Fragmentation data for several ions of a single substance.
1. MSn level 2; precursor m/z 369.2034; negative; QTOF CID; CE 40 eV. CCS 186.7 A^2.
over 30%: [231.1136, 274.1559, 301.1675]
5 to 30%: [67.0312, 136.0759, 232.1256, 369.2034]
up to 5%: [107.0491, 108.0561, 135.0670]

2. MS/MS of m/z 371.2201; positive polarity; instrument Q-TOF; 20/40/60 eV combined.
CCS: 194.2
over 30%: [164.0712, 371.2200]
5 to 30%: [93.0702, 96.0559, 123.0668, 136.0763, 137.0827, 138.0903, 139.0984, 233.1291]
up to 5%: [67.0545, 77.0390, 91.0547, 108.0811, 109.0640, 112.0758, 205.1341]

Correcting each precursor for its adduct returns 370.2107 from 369.2034 as [M-H]-, 370.2128 from 371.2201 as [M+H]+.
Formula	C19H26N6O2
Fragments	from the [M-H]- precursor, 274.1559 C15H20N3O2-; 231.1136 C13H15N2O2-; 136.0759 C8H10NO-; 135.0670 C6H7N4-; 107.0491 C7H7O-
Smiles	Nc1ccnc(CN(C)C2CCN(C(=O)c3cc(O)nc(C(C)C)c3)C2)n1
Name	4-(3-{[(4-aminopyrimidin-2-yl)methyl](methyl)amino}pyrrolidine-1-carbonyl)-6-(propan-2-yl)pyridin-2-ol
